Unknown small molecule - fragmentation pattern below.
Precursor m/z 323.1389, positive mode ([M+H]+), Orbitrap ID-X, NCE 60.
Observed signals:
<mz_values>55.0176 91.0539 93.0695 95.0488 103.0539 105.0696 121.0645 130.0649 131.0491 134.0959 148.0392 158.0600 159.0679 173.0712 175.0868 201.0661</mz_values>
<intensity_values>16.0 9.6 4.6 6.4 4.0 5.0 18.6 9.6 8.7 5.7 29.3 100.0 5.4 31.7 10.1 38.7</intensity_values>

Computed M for [M+H]+: 323.1389 - 1.0073 = 322.1316
Within 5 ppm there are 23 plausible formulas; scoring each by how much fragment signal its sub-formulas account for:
C19H18N2O3 -0.4 ppm, 100%
C14H19ClN6O +2.3 ppm, 100%
C13H19N6O2P +2.8 ppm, 100%
Candidate C19H18N2O3 preferred (-0.4 ppm, RDBE 12); candidates such as C14H19ClN6O achieve the same coverage only with more heteroatom kinds.
Fragment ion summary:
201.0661 C11H9N2O2+, loss of C8H10O
175.0868 C10H11N2O+, loss of C9H8O2
173.0712 C10H9N2O+, loss of C9H10O2
158.0600 C10H8NO+, loss of C9H11NO2
148.0392 C8H6NO2+, loss of C11H13NO
121.0645 C8H9O+, loss of C11H10N2O2
55.0176 C3H3O+, loss of C16H16N2O2
Solution: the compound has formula C19H18N2O3 and SMILES c1nc(-c2ccco2)ccc1CNC(=O)Cc1ccccc1OC.
